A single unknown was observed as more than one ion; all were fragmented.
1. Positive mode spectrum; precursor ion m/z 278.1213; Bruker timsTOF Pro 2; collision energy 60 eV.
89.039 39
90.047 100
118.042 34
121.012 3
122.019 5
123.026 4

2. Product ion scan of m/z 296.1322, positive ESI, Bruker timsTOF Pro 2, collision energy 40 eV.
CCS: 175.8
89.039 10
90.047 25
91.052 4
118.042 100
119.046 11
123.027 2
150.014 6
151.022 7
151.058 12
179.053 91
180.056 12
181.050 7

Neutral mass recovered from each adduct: 295.1246 from 278.1213 as [M+H-H2O]+, 295.1249 from 296.1322 as [M+H]+.
What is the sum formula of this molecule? C15H21NO3S
Annotate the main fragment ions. from the [M+H-H2O]+ precursor, 123.026 C7H7S+; 122.019 C7H6S+; 118.042 C8H6O+; 90.047 C7H6+; 89.039 C7H5+
Output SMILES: CCSCc1ccc(C(=O)NCC(C)(C)C(=O)O)cc1
Can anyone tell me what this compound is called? 3-({4-[(ethylsulfanyl)methyl]phenyl}formamido)-2,2-dimethylpropanoic acid
